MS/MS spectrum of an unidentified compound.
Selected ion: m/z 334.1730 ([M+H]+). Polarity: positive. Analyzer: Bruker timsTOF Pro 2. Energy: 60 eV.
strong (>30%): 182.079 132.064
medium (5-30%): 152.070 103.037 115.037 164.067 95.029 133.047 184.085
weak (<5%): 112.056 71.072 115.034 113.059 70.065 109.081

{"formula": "C15H22F3N3O2", "smiles": "Cn1cc(C2OCCC2CN2CCC(O)(C(F)(F)F)CC2)cn1"}
